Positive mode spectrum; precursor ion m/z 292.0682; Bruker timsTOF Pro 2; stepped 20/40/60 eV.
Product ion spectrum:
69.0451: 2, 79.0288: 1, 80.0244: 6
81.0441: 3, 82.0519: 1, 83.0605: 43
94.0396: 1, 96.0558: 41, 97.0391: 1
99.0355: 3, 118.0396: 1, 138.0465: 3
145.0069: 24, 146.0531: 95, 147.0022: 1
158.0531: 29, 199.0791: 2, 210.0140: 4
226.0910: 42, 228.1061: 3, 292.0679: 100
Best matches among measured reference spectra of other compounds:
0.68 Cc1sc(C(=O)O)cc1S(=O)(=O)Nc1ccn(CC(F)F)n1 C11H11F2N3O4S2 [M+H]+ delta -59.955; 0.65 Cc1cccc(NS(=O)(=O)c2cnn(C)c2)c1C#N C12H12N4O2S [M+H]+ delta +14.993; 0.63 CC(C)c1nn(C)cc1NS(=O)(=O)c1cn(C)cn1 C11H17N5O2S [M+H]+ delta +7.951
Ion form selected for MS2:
[M+H]+
What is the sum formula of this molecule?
C9H11F2N5O2S
Fragmentation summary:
146.0531 C5H6F2N3+; 145.0069 C4H5N2O2S+; 96.0558 C4H6N3+; 83.0605 C4H7N2+; 80.0244 C3H2N3+
SMILES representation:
Cn1cc(S(=O)(=O)Nc2ccn(CC(F)F)n2)cn1
So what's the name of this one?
N-[1-(2,2-difluoroethyl)-1H-pyrazol-3-yl]-1-methyl-1H-pyrazole-4-sulfonamide
